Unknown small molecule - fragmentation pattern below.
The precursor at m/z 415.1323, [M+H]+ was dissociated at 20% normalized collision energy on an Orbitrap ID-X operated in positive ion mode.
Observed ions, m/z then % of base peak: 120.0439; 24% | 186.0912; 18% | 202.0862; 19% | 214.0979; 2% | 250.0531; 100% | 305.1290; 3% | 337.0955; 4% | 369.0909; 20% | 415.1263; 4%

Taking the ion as [M+H]+, the neutral mass is 415.1323 - 1.0073 = 414.1250 Da.
Considering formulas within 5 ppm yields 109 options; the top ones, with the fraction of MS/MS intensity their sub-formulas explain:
C21H22N2O5S +0.2 ppm, 100%
C19H16F2N6O3 -0.4 ppm, 100%
C23H19N4O2P +1.1 ppm, 100%
Peak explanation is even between C21H22N2O5S and C19H16F2N6O3. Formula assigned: C21H22N2O5S (+0.2 ppm, RDBE 12).
Here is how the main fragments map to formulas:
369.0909 C19H17N2O4S+, loss of ethanol (C2H6O)
250.0531 C12H12NO3S+, loss of C9H11NO2
186.0912 C12H12NO+, loss of C9H11NO4S
120.0439 C7H6NO+, loss of C14H17NO4S
Solution: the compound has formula C21H22N2O5S and SMILES CCOC(=O)c1ccccc1NS(=O)(=O)c1cc2c3c(c1)CCC(=O)N3CCC2.
